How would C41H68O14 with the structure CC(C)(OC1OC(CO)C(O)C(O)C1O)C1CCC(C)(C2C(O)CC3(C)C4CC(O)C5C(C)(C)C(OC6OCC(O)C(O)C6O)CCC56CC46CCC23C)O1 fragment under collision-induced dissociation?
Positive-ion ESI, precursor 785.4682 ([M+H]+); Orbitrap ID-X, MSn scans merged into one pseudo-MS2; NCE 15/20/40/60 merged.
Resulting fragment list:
[143.1060,100] = C8H15O2+ | [437.3411,38] = C30H45O2+ | [43.0178,37] = C2H3O+ | [455.3517,25] = C30H47O3+ | [71.0490,24] = C4H7O+ | [419.3306,19] = C30H43O+ | [125.0957,15] = C8H13O+ | [85.0647,14] = C5H9O+
